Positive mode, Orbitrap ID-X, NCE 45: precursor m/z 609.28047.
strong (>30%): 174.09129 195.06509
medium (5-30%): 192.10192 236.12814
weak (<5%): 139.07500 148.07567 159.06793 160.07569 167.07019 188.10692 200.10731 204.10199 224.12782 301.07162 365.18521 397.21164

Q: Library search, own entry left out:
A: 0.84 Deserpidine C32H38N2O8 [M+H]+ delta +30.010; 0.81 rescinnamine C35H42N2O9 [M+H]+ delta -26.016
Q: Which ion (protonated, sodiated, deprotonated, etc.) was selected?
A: [M+H]+
Q: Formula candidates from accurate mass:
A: C27H38F6N6OS (0.0 ppm), C33H40N2O9 (-0.3 ppm), C27H39ClF2N10S (-0.7 ppm), C24H46Cl2F3N6O2P (-2.8 ppm); 285 CHNOPSFCl formulas within 5 ppm
Q: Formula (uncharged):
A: C33H40N2O9
Q: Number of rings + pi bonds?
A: 15
Q: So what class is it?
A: Alkaloids and derivatives > Yohimbine alkaloids
Q: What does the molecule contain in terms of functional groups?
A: ester, methoxy, tertiary amine, benzene ring, indole, piperidine
Q: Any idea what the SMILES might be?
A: COC(=O)C1C2CC3c4[nH]c5cc(OC)ccc5c4CCN3CC2CC(OC(=O)c2cc(OC)c(OC)c(OC)c2)C1OC
Q: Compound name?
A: reserpine
